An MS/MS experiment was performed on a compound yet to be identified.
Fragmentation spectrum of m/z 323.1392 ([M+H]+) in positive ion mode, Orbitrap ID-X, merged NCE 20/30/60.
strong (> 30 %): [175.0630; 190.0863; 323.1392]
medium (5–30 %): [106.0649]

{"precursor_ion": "C19H19N2O3+", "formula": "C19H18N2O3", "groups": "amide, methoxy, benzene ring, pyridine", "smiles": "COc1cccc2c(=O)cc(C)n(CC(=O)Nc3ccccc3)c12"}
